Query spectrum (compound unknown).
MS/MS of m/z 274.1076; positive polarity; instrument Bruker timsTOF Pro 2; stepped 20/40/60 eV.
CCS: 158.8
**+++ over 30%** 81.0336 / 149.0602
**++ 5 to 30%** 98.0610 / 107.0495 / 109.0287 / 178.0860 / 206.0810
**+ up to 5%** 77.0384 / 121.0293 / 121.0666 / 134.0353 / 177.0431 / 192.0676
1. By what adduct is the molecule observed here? [M+H]+
2. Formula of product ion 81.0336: C5H5O+
3. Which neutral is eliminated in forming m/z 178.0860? C5H4O2
4. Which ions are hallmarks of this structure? 77.0384 = phenyl
5. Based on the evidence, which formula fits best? C15H15NO4
6. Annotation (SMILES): CC1Oc2ccccc2OC1C(=O)NCc1ccco1
